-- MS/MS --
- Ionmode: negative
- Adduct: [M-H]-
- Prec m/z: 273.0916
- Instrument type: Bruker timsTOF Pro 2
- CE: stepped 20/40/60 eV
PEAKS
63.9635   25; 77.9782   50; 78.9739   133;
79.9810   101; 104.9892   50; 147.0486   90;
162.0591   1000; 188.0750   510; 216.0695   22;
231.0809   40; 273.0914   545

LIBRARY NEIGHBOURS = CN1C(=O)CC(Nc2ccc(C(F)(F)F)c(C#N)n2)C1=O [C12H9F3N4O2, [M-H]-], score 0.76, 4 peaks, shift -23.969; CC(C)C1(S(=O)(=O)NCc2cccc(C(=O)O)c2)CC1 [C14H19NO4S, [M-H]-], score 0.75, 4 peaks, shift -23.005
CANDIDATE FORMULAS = C11H18N2O4S (+0.5 ppm), C13H19ClO4 (+6.2 ppm), C11H18F4OS (-9.4 ppm), C9H17F3N2O2S (+9.5 ppm); 38 CHNOPSFCl formulas within 10 ppm
FORMULA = C11H18N2O4S
FRAGMENTS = 188.0750 C8H14NO2S-; 162.0591 C6H12NO2S-; 78.9739 HNO2S-
GROUPS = imide, sulfonamide
SMILES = C1CCCC1CS(=O)(=O)NC1CC(=O)N(C)C1=O
